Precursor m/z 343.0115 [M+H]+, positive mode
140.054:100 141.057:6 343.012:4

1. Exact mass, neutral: 342.0038
2. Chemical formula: C13H15BrN2O2S
3. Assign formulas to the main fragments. 140.054 C7H10NS+
4. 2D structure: Cc1cnc(C(C)(C)NC(=O)c2oc(Br)cc2C)s1
5. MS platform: Bruker timsTOF Pro 2
6. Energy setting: 20 eV
7. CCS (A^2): 171.1
